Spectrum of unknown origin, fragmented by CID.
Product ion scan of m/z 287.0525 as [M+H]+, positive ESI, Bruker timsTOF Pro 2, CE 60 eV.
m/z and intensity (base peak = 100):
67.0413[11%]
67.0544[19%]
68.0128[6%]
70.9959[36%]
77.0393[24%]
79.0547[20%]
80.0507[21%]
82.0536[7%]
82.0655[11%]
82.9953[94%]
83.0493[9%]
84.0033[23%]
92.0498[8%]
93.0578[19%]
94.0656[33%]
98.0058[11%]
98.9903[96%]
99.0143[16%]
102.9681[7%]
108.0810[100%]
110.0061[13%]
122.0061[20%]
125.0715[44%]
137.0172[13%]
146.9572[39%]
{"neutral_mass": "286.0446", "formula": "C11H14N2O3S2", "name": "N-(5-tert-butyl-1,2-oxazol-3-yl)thiophene-2-sulfonamide", "smiles": "CC(C)(C)c1cc(NS(=O)(=O)c2cccs2)no1"}
